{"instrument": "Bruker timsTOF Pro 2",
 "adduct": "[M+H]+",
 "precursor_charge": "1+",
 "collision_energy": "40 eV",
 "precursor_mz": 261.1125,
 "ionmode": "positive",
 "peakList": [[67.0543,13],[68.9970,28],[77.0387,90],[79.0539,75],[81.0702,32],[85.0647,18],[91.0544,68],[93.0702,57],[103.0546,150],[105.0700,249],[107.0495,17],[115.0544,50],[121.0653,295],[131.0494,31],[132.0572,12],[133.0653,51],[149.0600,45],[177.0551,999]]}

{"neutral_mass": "260.1049", "formula": "C15H16O4", "rdbe": "8", "smiles": "Cc1cc(=O)oc2cc(OCC3CCCO3)ccc12"}
